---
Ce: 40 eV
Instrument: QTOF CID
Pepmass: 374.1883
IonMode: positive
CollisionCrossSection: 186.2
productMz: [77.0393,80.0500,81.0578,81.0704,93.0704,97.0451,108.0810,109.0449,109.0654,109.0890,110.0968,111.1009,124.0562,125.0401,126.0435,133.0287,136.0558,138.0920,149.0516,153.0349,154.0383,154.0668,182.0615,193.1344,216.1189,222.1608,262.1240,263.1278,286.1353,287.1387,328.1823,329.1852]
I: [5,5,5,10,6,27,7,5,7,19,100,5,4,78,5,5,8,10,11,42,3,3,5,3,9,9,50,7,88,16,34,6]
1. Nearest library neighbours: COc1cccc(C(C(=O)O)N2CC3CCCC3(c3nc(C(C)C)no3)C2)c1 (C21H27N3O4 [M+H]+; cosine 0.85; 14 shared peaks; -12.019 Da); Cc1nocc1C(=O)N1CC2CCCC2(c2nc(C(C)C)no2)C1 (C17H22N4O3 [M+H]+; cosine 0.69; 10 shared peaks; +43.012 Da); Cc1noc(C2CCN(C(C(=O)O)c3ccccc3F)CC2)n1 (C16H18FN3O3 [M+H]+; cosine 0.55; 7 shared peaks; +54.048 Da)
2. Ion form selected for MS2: [M+H]+
3. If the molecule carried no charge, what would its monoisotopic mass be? 373.1802
4. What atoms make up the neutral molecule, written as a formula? C20H24FN3O3
5. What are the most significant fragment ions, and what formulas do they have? 328.1823 C19H23FN3O+, 286.1353 C16H17FN3O+, 262.1240 C15H17FNO2+, 153.0349 C8H6FO2+, 125.0401 C7H6FO+, 110.0968 C7H12N+, 109.0890 C7H11N+, 97.0451 C6H6F+
6. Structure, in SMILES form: CC(C)c1noc(C23CCCC2CN(C(C(=O)O)c2ccccc2F)C3)n1
